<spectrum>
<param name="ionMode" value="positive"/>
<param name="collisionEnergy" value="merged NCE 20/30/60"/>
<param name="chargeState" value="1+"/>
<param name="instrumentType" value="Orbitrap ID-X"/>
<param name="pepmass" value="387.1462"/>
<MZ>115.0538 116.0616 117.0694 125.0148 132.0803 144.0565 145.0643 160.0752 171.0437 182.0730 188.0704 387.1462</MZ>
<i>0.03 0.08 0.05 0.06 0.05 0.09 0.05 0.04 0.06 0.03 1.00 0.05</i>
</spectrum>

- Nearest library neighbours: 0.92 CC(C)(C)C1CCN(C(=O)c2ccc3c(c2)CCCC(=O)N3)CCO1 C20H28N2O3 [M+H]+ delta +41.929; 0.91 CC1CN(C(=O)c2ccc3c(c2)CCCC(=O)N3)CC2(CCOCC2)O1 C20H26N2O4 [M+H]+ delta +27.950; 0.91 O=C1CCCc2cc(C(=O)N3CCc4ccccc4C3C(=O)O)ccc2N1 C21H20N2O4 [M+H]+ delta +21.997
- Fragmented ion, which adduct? [M+H]+
- Mass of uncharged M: 386.1397
- Formulas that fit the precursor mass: C21H23ClN2O3 (-2.1 ppm), C13H28FN4O2PS2 (+3.6 ppm), C22H26O2S2 (+3.9 ppm); 62 CHNOPSFCl formulas within 5 ppm
- Based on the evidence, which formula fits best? C21H23ClN2O3
- Precursor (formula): C21H24ClN2O3+
- Substructure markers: 125.0148 = chlorobenzyl
- Tentative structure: O=C1CCCc2cc(C(=O)N(CCCO)Cc3cccc(Cl)c3)ccc2N1
- Proposed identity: N-[(3-chlorophenyl)methyl]-N-(3-hydroxypropyl)-2-oxo-2,3,4,5-tetrahydro-1H-1-benzazepine-7-carboxamide
